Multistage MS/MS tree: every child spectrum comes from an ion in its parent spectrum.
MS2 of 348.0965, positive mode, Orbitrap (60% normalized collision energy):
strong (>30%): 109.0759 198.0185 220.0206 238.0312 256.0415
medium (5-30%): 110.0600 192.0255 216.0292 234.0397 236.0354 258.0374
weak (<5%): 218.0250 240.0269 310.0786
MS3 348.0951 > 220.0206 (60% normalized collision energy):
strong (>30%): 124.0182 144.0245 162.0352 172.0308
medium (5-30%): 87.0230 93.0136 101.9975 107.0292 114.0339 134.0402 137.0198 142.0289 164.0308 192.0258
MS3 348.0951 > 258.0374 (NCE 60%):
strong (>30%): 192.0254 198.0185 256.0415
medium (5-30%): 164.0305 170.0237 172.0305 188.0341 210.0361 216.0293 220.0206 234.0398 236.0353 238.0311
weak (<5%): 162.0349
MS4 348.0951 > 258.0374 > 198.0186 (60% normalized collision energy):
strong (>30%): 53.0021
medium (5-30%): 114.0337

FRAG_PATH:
C17H13F3N3O2+ -(C6H9FN2)-> C11H4F2NO2+
Precursor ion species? [M+H]+
Give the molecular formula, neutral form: C17H12F3N3O2
Compound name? 4-hydroxy-N-(4-methylpyridin-2-yl)-8-(trifluoromethyl)quinoline-3-carboxamide
Report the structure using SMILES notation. Cc1ccnc(NC(=O)c2c[nH]c3c(C(F)(F)F)cccc3c2=O)c1
